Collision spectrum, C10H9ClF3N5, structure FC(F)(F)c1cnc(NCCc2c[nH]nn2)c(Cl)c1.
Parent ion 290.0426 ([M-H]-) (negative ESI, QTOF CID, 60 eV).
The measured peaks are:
[88.0006, 0.18]  [112.0002, 1.00]  [113.0132, 0.02]  [119.0045, 0.03]  [139.0108, 0.35][C6HF2N2-]  [159.0177, 0.64][C6H2F3N2-]  [174.9866, 0.07][C6H2ClF2N2-]  [194.9942, 0.15][C6H3ClF3N2-]
Collision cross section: 159.2
